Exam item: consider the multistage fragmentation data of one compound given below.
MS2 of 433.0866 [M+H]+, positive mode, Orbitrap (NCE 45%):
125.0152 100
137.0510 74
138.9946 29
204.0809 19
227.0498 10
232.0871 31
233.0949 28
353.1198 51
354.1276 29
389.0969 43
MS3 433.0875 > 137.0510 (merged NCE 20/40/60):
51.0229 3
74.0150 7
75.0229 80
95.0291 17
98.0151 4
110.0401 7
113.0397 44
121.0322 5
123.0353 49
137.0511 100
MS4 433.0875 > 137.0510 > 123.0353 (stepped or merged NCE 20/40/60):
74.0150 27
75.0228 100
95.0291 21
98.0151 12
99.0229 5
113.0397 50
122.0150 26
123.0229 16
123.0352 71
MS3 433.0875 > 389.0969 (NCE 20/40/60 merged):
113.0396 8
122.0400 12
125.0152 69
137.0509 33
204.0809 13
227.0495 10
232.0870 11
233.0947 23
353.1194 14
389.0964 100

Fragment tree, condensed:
C23H15ClFN4O2+ -(CO2)-> C22H15ClFN4+
Question: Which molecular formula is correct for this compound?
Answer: C23H14ClFN4O2
Question: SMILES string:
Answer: O=C(Cn1c(=O)n2nc(-c3cccc(F)c3)nc2c2ccccc21)c1cccc(Cl)c1
